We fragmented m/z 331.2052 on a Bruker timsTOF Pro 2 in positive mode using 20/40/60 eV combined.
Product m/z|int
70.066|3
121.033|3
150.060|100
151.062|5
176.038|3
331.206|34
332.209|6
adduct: [M+H]+
neutral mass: 330.1977
formula: C16H30N2O3S
groups: sulfone; urea; pyrrolidine
smiles: CC(C)C1CCC(CNC(=O)N2CCC(S(C)(=O)=O)C2)CC1
